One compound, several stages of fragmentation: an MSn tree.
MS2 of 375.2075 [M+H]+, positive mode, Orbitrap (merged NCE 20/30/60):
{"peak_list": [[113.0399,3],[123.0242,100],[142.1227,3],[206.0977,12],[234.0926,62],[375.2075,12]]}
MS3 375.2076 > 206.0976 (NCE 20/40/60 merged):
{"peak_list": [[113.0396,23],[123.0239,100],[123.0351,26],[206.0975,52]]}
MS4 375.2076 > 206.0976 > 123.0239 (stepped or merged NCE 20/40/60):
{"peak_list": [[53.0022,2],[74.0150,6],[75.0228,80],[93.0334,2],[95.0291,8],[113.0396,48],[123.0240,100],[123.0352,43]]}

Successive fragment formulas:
C21H28FN2O3+ -(C9H15NO2)-> C12H13FNO+ -(C5H9N)-> C7H4FO+
1. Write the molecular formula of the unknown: C21H27FN2O3
2. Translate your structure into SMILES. O=C(c1ccc(F)cc1)N1CCCC(C(=O)N2CCOC3CCCCC32)C1
